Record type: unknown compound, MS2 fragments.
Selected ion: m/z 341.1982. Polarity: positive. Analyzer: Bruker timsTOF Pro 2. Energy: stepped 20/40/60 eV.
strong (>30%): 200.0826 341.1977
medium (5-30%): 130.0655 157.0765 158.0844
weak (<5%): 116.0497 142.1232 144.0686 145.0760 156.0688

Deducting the [M+H]+ adduct from the precursor gives 341.1982 - 1.0073 = 340.1909 Da.
Entry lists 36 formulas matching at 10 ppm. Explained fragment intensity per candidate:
C11H26ClFN8O +2.1 ppm, 71%
C10H26FN8O2P +2.6 ppm, 88%
C19H24N4O2 +2.9 ppm, 99%
C14H25ClN8 +5.4 ppm, 89%
Fragment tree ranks C19H24N4O2 first (+2.9 ppm, RDBE 10).
Main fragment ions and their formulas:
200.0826 C11H10N3O+, loss of C8H15NO
158.0844 C10H10N2+, loss of C9H15N2O2
157.0765 C10H9N2+, loss of C9H16N2O2
The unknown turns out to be N-{[3-(1H-imidazol-1-yl)phenyl]methyl}-6-oxa-9-azaspiro[4.5]decane-9-carboxamide; its formula is C19H24N4O2 and its SMILES is O=C(NCc1cccc(-n2ccnc2)c1)N1CCOC2(CCCC2)C1.
